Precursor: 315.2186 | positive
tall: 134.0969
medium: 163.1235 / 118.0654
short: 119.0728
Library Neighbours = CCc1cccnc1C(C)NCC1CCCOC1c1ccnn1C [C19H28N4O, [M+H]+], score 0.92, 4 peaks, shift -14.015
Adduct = [M+H]+
Candidate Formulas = C15H27FN4O2 (-1.5 ppm), C18H26N4O (+2.1 ppm), C8H24F2N10O (+3.4 ppm), C11H23FN10 (+7.0 ppm), C15H30N4OS (-8.6 ppm); 13 CHNOPSFCl formulas within 10 ppm
Formula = C18H26N4O
Fragments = 163.1235 C10H15N2+, 134.0969 C9H12N+, 119.0728 C8H9N+, 118.0654 C8H8N+
Rdbe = 8
Smiles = CCc1cccnc1C(C)NCC1CCOC1c1cnn(C)c1
Instrument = Bruker timsTOF Pro 2
Collision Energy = 40 eV
Ccs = 178.4
